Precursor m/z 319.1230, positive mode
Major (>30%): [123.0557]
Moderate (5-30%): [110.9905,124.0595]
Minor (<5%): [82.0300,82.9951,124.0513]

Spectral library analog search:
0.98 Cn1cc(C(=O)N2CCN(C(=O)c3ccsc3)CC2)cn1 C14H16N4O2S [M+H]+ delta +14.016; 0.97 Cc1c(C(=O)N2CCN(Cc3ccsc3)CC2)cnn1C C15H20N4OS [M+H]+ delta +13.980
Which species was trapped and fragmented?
[M+H]+
Formulas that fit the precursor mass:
C13H12F2N8 (+1.3 ppm), C15H18N4O2S (+2.1 ppm), C20H15FN2O (-3.5 ppm), C7H23ClN8S2 (-5.8 ppm), C9H21Cl2FN6O (+6.1 ppm); 59 CHNOPSFCl formulas within 10 ppm
Identify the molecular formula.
C15H18N4O2S
Assigned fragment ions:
123.0557 C6H7N2O+, 110.9905 C5H3OS+, 82.9951 C4H3S+
Which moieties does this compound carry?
amide; piperazine; thiophene; pyrazole
Structure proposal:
Cc1c(C(=O)N2CCN(C(=O)c3ccsc3)CC2)cnn1C
Instrument:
Bruker timsTOF Pro 2
Energy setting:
60 eV
CCS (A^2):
176.2
